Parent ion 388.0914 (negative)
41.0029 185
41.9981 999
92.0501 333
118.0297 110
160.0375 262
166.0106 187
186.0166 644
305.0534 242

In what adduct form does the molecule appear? [M-H]-. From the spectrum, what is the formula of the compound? C19H14F3N3O3. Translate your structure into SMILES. c1ccc(NC(=O)c2cccc(NC(=O)c3cc(C)no3)c2)cc1C(F)(F)F. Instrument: Orbitrap ID-X. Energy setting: NCE 60.
